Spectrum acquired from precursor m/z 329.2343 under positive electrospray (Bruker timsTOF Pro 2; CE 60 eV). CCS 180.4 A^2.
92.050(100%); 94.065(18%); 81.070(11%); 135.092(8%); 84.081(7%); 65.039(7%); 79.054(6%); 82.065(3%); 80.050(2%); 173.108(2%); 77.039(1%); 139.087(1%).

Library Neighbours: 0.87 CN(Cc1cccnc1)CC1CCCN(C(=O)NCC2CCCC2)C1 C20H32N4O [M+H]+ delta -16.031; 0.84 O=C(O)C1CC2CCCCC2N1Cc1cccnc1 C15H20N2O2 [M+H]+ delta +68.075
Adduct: [M+H]+
Neutral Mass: 328.2263
Candidate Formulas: C19H28N4O (+2.2 ppm), C19H36S2 (+3.6 ppm), C16H32N4OS (-8.1 ppm); 13 CHNOPSFCl formulas within 10 ppm
Formula: C19H28N4O
Groups: tertiary amine, urea, pyridine, pyrrolidine
Smiles: CN(Cc1cccnc1)CC1CCN(C(=O)NC2C=CCCC2)C1
Name: N-(cyclohex-2-en-1-yl)-3-({methyl[(pyridin-3-yl)methyl]amino}methyl)pyrrolidine-1-carboxamide
